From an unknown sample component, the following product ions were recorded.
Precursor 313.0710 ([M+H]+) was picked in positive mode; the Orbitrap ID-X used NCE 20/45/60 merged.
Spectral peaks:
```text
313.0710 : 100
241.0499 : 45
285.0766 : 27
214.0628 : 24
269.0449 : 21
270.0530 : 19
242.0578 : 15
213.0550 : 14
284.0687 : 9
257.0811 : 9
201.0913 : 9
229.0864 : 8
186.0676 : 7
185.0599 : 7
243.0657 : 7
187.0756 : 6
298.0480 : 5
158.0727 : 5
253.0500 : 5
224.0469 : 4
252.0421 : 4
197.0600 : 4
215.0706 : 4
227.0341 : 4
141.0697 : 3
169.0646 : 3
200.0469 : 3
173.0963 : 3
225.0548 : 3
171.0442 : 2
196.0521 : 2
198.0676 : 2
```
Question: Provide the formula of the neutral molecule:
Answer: C17H12O6
Question: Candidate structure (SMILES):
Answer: COc1cc2c(c3oc(=O)c4c(c13)CCC4=O)C1C=COC1O2
Question: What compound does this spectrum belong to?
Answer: AFLATOXIN B1
Question: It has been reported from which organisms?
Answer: Homo sapiens
